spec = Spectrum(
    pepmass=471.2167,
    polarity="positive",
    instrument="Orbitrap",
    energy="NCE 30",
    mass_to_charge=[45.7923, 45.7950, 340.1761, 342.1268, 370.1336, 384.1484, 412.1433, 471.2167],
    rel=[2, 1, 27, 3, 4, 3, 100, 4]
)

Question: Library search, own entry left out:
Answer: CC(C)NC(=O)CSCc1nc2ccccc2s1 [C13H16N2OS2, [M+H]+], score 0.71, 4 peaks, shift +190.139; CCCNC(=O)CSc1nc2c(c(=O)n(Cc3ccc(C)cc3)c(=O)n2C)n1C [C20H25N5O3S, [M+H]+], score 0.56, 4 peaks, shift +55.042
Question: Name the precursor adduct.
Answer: [M+H]+
Question: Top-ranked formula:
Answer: C23H30N6O3S
Question: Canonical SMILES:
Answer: CCCn1c(=O)c2ccc(C(=O)NC3CCCC3)cc2n2c(SCC(=O)NC(C)C)nnc12
